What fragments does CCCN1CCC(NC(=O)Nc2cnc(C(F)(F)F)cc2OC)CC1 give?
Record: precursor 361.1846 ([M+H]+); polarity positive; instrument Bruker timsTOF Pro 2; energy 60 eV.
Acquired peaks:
84.082 44
98.097 22
124.113 12
126.129 100
149.035 9
158.029 7
161.033 5
173.053 10
178.036 17
193.059 9
199.032 77
219.038 18
CCS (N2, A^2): 187.8
